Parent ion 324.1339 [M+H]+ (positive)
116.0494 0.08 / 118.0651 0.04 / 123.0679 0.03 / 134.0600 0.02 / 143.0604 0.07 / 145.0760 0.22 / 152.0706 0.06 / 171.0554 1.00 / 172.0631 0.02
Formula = C18H17N3O3
Groups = amide; methoxy; benzene ring; pyridine
Smiles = COc1ccc(NC(=O)c2cccn2-c2cccnc2)cc1OC
Name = N-(3,4-DIMETHOXYPHENYL)-1-(PYRIDIN-3-YL)-1H-PYRROLE-2-CARBOXAMIDE
Instrument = Orbitrap ID-X
Collision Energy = 60% (normalized)
